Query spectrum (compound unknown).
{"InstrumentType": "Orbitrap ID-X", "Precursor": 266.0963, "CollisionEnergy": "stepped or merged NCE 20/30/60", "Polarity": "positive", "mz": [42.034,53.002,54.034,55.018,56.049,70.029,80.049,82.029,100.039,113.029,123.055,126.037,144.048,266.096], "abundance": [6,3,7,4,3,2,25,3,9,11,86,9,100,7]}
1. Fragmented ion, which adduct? [M]+
2. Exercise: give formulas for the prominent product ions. 144.048 C6H10NOS+; 126.037 C6H8NS+; 123.055 C6H7N2O+; 113.029 C5H7NS+
3. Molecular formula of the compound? C12H16N3O2S+
4. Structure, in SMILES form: Cc1ncc(C[n+]2csc(CCO)c2C)c(=O)[nH]1
5. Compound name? Oxythiamine
